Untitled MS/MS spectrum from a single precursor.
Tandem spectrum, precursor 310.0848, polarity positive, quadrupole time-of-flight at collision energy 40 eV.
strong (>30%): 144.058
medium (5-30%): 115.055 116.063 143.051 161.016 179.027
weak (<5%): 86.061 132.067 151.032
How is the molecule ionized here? [M+H]+. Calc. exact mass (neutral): 309.0768. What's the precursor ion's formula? C15H17ClNO4+. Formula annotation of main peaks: 179.027 C10H8ClO+; 161.016 C10H6Cl+; 143.051 C10H7O+; 116.063 C9H8+; 115.055 C9H7+. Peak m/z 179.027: C10H8ClO+. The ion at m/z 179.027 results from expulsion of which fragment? C5H9NO3. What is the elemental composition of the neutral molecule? C15H16ClNO4. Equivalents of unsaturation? 8. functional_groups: carboxylic acid, amide, benzene ring, morpholine, aryl chloride. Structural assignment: c1ccc(C2CC2C(=O)N2CCOC(C(=O)O)C2)c(Cl)c1.
